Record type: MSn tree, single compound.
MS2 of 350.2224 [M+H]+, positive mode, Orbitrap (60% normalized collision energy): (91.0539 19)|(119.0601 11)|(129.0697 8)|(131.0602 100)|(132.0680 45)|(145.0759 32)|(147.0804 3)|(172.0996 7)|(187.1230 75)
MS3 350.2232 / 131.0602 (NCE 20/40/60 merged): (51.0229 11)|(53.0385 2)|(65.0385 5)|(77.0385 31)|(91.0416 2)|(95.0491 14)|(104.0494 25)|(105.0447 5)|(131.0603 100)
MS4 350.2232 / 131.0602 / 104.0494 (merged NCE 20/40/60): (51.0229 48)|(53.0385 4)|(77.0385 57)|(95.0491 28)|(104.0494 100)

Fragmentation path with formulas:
C22H28N3O+, minus C14H21NO gives C8H7N2+, minus CHN gives C7H6N+
{"formula": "C22H27N3O", "smiles": "CC(C)CC(NC(=O)CCCc1ccccc1)c1nc2ccccc2[nH]1"}
